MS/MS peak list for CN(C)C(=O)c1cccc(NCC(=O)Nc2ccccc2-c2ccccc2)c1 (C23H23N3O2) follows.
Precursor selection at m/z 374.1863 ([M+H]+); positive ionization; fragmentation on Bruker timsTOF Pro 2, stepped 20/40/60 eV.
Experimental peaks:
peaks = {177.1030: (100, "C10H13N2O+"), 329.1289: (19, "C21H17N2O2+"), 132.0448: (17, "C8H6NO+"), 106.0654: (15, "C7H8N+"), 134.0605: (12, "C8H8NO+"), 374.1867: (9, "C23H24N3O2+"), 104.0497: (8, "C7H6N+"), 170.0972: (8, "C12H12N+"), 72.0444: (6, "C3H6NO+"), 77.0386: (2, "C6H5+"), 79.0542: (2, "C6H7+"), 273.1388: (2, "C19H17N2+")}
